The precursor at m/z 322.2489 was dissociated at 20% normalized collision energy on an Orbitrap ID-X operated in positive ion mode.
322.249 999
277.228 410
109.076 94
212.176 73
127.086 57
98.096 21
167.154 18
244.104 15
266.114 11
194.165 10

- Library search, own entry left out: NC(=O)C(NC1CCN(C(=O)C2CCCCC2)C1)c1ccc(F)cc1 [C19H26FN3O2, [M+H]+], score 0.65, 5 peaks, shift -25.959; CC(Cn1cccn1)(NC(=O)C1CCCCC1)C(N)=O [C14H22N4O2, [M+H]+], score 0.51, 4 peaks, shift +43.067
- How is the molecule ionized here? [M+H]+
- Which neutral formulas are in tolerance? C18H31N3O2 (0.0 ppm), C11H31N9S (-2.1 ppm), C15H32FN3O3 (-3.6 ppm), C11H28FN9O (+4.8 ppm); 5 CHNOPSFCl formulas within 5 ppm
- What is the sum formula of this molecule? C18H31N3O2
- Identify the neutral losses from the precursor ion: CH3NO (formamide (or NH3 + CO)) to 277.228
- In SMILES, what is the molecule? N1(C2(C(N)=O)CCN(C(=O)C3CCCCC3)CC2)CCCCC1
- What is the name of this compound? 1'-(cyclohexylcarbonyl)-1,4'-bipiperidine-4'-carboxamide
